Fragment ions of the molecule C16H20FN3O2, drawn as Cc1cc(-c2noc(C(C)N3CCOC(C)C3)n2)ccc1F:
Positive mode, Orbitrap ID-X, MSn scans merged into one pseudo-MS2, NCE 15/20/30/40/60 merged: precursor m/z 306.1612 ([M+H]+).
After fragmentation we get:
128.107 1.00 = C7H14NO+
70.065 0.17 = C4H8N+
42.034 0.13 = C2H4N+
265.097 0.05
84.081 0.05 = C5H10N+
98.096 0.05 = C6H12N+
56.049 0.03 = C3H6N+
247.087 0.03
116.049 0.03
